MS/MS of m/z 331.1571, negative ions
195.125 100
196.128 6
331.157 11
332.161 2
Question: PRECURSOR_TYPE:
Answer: [M-H]-
Question: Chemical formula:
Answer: C17H21FN4O2
Question: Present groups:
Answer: amide; methoxy; benzene ring; piperidine; aryl fluoride
Question: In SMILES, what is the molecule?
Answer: COCc1n[nH]c(C2CCCCN2C(=O)Cc2ccccc2F)n1
Question: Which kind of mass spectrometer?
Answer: Bruker timsTOF Pro 2
Question: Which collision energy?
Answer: 20 eV
Question: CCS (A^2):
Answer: 180.8
